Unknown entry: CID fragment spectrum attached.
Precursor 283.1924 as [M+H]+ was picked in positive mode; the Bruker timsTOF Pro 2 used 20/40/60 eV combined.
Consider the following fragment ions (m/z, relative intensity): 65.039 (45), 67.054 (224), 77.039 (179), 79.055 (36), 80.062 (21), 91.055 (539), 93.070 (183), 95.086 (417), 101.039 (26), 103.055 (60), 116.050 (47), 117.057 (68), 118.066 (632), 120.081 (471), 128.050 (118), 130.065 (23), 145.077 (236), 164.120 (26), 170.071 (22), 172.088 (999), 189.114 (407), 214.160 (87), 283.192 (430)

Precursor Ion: C17H23N4+
Fragments: 189.114 C10H13N4+, 172.088 C10H10N3+, 120.081 C8H10N+, 118.066 C8H8N+, 95.086 C7H11+, 93.070 C7H9+, 91.055 C7H7+, 67.054 C5H7+
Formula: C17H22N4
Smiles: c1ncn(Cc2ccc(CNC3CC4(CCC4)C3)cc2)n1
